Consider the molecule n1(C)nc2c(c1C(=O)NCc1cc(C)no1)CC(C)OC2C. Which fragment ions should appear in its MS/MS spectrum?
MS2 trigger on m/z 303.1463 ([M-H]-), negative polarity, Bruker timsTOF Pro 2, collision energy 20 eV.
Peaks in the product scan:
# + 0-5%
121.074; 219.134; 235.131
# ++ 5-30%
96.007; 121.077 [C7H9N2-]; 137.037 [C6H5N2O2-]; 174.104 [C10H12N3-]
# +++ 30-100%
262.119 [C13H16N3O3-]; 303.145 [C15H19N4O3-]
Ion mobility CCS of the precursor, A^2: 186.9
